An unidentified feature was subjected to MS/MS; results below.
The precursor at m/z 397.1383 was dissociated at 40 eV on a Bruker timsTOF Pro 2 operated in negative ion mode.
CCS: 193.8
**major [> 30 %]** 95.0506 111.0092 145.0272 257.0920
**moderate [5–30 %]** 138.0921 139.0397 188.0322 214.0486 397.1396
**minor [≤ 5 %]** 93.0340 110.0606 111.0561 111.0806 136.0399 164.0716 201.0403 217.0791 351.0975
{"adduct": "[M-H]-", "formula": "C19H21F3N2O4", "name": "1-(2-oxo-2-{4-[3-(trifluoromethyl)benzoyl]piperazin-1-yl}ethyl)cyclobutane-1-carboxylic acid", "smiles": "C(=O)(CC1(C(=O)O)CCC1)N1CCN(C(=O)c2cccc(C(F)(F)F)c2)CC1"}
